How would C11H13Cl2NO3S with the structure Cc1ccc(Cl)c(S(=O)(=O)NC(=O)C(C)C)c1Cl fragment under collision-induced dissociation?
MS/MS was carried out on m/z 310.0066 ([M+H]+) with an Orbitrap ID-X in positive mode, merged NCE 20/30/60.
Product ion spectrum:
Medium (5 to 30%):
41.0385 [C3H5+]	79.0209	124.0075 [C7H5Cl+]	132.9596	139.0058	146.9763 [C6H5Cl2+]	173.9875	174.9711	186.9820	310.0045
Strong (over 30%):
43.0541 [C3H7+]	71.0488 [C4H7O+]	122.9995 [C7H4Cl+]	158.9763 [C7H5Cl2+]	222.9383 [C7H5Cl2O2S+]	239.9646 [C7H8Cl2NO2S+]
